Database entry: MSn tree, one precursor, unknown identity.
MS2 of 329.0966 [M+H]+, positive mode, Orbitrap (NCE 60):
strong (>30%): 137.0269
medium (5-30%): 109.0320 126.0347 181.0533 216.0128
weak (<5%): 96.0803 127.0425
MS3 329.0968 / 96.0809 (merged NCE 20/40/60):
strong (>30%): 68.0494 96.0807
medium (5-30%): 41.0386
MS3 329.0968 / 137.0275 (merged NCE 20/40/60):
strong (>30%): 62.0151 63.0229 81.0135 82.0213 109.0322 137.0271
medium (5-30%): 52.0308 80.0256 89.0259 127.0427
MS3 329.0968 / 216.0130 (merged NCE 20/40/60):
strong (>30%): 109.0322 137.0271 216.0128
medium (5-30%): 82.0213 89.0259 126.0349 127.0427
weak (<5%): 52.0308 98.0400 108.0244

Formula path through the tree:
C14H18FN2O4S+, minus C8H8FNO4S gives C6H10N+
C14H18FN2O4S+, minus C6H11NO gives C8H7FNO3S+
FORMULA	C14H17FN2O4S
SMILES	c1c(C(=O)N2CCOCC23CC3)ccc(F)c1NS(C)(=O)=O
NAME	N-(2-fluoro-5-{7-oxa-4-azaspiro[2.5]octane-4-carbonyl}phenyl)methanesulfonamide
